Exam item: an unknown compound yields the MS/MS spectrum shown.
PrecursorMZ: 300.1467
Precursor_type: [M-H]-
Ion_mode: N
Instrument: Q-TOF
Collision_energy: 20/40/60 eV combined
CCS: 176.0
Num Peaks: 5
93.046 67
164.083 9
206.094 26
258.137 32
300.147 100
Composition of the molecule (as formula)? C15H19N5O2. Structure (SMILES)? Cc1nnc(CC2CCC(NC(=O)c3ccnnc3C)C2)o1.
